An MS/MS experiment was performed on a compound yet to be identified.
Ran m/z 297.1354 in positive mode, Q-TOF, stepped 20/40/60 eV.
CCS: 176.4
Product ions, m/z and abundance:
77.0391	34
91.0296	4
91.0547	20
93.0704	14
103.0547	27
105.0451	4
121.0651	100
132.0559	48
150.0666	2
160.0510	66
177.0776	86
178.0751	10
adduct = [M+H]+
neutral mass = 296.1273
precursor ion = C16H17N4O2+
fragments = 177.0776 C8H9N4O+, 160.0510 C8H6N3O+, 121.0651 C8H9O+
diagnostic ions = 91.0547 = benzyl/tropylium; 77.0391 = phenyl
formula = C16H16N4O2
rdbe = 11
groups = amide, phenol, benzene ring, pyridine, imidazole
smiles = CC(NC(=O)c1ccnc2c1ncn2C)c1cccc(O)c1
